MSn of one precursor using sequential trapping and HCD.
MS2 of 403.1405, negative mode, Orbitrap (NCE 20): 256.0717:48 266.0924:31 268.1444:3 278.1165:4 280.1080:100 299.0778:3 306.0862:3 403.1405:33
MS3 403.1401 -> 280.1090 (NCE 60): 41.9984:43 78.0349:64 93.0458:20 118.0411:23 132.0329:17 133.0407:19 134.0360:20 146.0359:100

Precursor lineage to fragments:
C22H19N4O4- -(C6H5NO2)-> C16H14N3O2-
{"adduct": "[M-H]-", "formula": "C22H20N4O4", "smiles": "O=C(Cn1c(=O)n(CCc2ccccc2)c(=O)c2ncccc21)NCc1ccco1"}
